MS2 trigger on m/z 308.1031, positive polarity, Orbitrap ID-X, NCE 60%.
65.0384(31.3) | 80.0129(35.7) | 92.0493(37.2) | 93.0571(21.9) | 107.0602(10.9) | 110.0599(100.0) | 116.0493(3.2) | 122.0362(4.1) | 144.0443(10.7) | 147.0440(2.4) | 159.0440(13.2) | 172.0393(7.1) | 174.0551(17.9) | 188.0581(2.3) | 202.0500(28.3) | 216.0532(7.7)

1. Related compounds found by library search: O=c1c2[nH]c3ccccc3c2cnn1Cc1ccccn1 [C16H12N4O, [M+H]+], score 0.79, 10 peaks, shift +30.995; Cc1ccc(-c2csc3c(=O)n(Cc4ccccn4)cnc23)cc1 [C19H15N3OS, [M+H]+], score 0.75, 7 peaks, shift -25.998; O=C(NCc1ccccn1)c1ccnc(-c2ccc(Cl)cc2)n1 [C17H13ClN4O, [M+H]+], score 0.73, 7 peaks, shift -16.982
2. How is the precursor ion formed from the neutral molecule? [M+H]+
3. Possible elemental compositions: C17H13N3O3 (+0.4 ppm), C9H14F5N3O3 (+0.9 ppm), C13H17F3NO2P (+3.0 ppm); 23 CHNOPSFCl formulas within 5 ppm
4. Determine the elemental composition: C17H13N3O3
5. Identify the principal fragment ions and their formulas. 216.0532 C11H8N2O3+, 122.0362 C7H6O2+, 93.0571 C6H7N+, 92.0493 C6H6N+, 80.0129 C4H2NO+, 65.0384 C5H5+
6. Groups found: benzene ring, pyridine
7. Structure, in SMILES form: O=c1ccc(-c2ccc3c(c2)OCO3)nn1Cc1cccnc1
